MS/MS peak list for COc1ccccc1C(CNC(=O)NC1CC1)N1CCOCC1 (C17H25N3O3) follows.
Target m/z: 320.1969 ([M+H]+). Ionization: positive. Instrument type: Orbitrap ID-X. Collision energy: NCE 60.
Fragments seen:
mz	relative abundance	assignment
58.065	30	C3H8N+
88.075	2	C4H10NO+
91.054	10	C7H7+
93.070	5	C7H9+
103.054	3	C8H7+
105.069	5	C8H9+
108.057	3
118.065	80	C8H8N+
119.073	6	C8H9N+
121.065	61	C8H9O+
123.080	6	C8H11O+
133.064	4	C9H9O+
134.071	6	C7H8N3+
135.068	13	C8H9NO+
136.051	3
150.091	100	C9H12NO+
161.047	2
176.071	3	C10H10NO2+
